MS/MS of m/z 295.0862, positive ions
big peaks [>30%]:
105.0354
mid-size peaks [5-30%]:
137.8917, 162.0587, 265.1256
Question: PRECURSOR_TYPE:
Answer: [M+H]+
Question: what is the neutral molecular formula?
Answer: C12H14N4O3S
Question: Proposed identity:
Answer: 5-(5-phenyl-1,2,4-oxadiazol-3-yl)-1lambda6,2,5-thiadiazepane-1,1-dione
Question: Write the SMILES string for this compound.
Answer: O=S1(=O)CCN(c2noc(-c3ccccc3)n2)CCN1
Question: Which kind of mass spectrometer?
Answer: Bruker timsTOF Pro 2
Question: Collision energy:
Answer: 40 eV
Question: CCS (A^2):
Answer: 230.9
